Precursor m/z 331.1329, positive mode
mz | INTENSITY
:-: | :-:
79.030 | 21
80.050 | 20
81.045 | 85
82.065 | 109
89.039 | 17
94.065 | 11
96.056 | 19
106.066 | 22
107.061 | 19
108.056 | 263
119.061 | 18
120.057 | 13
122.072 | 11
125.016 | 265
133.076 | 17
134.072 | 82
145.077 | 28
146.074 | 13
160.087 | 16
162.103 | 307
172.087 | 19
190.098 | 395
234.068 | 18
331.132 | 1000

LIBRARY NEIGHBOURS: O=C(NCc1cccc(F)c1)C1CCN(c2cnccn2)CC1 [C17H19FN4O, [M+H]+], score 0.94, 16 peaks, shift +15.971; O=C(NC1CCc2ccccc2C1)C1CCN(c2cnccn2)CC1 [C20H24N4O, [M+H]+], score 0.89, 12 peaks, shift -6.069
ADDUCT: [M+H]+
NEUTRAL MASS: 330.1247
FORMULA: C17H19ClN4O
PRECURSOR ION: C17H20ClN4O+
FRAGMENTS: 190.098 C10H12N3O+, 162.103 C9H12N3+, 125.016 C7H6Cl+
SMILES: O=C(NCc1ccccc1Cl)C1CCN(c2cnccn2)CC1
INSTRUMENT: Bruker timsTOF Pro 2
COLLISION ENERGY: stepped 20/40/60 eV
CCS: 171.6
